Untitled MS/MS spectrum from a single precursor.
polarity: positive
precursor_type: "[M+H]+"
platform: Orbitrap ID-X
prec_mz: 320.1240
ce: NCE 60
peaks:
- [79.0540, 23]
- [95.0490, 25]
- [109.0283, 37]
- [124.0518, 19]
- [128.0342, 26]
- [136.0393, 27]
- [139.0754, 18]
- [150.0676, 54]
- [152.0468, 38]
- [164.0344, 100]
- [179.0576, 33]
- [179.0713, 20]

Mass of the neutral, [M+H]+ basis: 320.1240 - 1.0073 = 319.1167 Da
Within 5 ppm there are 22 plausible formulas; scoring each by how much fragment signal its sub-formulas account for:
C15H17N3O5 -0.3 ppm, 95%
C13H19F2N3O2S +0.4 ppm, 95%
C9H18N7O4P +2.9 ppm, 95%
C12H18FN3O6 -3.9 ppm, 76%
Result: C15H17N3O5 (-0.3 ppm, RDBE 9). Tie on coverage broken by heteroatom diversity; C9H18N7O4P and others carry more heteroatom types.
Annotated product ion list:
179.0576 C9H9NO3+, loss of C6H9N2O2
152.0468 C8H8O3+, loss of C7H10N3O2
150.0676 C9H10O2+, loss of C6H8N3O3
139.0754 C8H11O2+, loss of C7H7N3O3
124.0518 C7H8O2+, loss of C8H10N3O3
It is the C15H17N3O5 compound drawn as COc1cc(OC)c(OC)cc1C=NNC(=O)c1cc(C)on1.
